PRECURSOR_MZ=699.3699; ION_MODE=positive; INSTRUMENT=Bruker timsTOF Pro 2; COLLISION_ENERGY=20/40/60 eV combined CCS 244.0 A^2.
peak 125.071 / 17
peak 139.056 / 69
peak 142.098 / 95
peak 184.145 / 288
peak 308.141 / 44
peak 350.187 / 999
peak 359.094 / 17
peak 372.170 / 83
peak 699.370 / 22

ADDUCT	[2M+H]+
FORMULA	C18H24FN3O3
GROUPS	amide, methoxy, urea, benzene ring, piperidine, aryl fluoride
SMILES	COc1ccc(F)cc1CC(=O)N1CCC2C(C1)NC(=O)N2C(C)C
NAME	(3aR,7aS)-5-[2-(5-fluoro-2-methoxyphenyl)acetyl]-1-(propan-2-yl)-octahydro-1H-imidazo[4,5-c]pyridin-2-one
